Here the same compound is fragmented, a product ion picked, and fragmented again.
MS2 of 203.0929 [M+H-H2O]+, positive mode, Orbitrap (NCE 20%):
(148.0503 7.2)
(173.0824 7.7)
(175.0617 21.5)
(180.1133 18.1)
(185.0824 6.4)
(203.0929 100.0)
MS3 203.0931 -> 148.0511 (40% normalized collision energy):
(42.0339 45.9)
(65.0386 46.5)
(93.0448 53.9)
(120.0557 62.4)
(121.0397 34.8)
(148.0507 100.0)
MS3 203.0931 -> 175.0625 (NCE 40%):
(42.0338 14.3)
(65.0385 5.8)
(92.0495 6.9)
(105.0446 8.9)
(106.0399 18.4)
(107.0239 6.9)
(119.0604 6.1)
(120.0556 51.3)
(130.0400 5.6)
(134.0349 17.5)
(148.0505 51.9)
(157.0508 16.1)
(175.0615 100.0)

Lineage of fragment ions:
C10H11N4O+ -(C3H5N)-> C7H6N3O+
C10H11N4O+ -(C2H4)-> C8H7N4O+
formula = C10H12N4O2
smiles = O=C(O)c1cn(C)nc1-c1cnn(CC)c1
